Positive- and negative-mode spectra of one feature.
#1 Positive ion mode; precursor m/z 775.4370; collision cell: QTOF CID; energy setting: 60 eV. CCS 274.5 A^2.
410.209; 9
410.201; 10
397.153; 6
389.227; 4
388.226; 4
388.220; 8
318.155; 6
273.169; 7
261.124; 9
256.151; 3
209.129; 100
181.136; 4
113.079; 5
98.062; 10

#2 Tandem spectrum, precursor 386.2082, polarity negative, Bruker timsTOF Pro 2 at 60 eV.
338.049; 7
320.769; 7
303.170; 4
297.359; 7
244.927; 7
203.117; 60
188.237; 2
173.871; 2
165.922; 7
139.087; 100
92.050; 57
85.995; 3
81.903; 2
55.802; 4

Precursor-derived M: 387.2149 from 775.4370 as [2M+H]+, 387.2155 from 386.2082 as [M-H]-.
Formula: C21H29N3O4. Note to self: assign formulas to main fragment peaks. from the [M-H]- precursor, 303.170 C17H23N2O3-, 203.117 C12H15N2O-, 139.087 C7H11N2O-, 92.050 C6H6N-. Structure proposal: CC(Cc1ccc(NC(=O)C2CCCN(C(=O)N3CCCC3)C2)cc1)C(=O)O.
